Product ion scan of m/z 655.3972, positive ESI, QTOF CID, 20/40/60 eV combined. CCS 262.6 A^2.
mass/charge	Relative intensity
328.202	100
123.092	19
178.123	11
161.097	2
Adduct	[2M+H]+
Neutral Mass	327.1947
Formula	C19H25N3O2
Fragments	328.202 C19H26N3O2+, 178.123 C11H16NO+, 123.092 C7H11N2+
Smiles	COc1ccccc1C1CCN(C(=O)C(C)c2c(C)n[nH]c2C)C1
Name	2-(3,5-dimethyl-1H-pyrazol-4-yl)-1-[3-(2-methoxyphenyl)pyrrolidin-1-yl]propan-1-one
